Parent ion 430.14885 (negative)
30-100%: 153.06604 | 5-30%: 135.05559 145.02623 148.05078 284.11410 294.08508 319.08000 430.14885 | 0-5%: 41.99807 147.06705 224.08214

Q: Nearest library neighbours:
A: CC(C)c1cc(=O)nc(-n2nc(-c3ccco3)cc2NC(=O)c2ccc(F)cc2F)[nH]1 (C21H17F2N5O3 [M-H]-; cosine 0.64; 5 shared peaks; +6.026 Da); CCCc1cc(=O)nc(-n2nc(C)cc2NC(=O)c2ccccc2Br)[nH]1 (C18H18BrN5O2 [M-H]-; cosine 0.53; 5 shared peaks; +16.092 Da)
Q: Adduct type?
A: [M-H]-
Q: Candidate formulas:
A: C21H20F3N5O2 (-1.8 ppm), C27H18FN5 (+3.5 ppm), C20H26N5O2PS (+3.8 ppm); 86 CHNOPSFCl formulas within 5 ppm
Q: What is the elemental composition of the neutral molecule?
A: C21H20F3N5O2
Q: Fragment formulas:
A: 284.11410 C14H14N5O2-, 224.08214 C13H10N3O-, 148.05078 C7H6N3O-, 145.02623 C7H4F3-, 135.05559 C7H7N2O-, 41.99807 CNO-
Q: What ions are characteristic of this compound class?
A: 41.99807 = cyanate
Q: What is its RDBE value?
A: 13
Q: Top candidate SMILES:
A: CC(C)c1cc(=O)nc(-n2nc(C3CC3)cc2NC(=O)c2ccccc2C(F)(F)F)[nH]1
Q: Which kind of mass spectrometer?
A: Orbitrap ID-X
Q: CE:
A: NCE 45
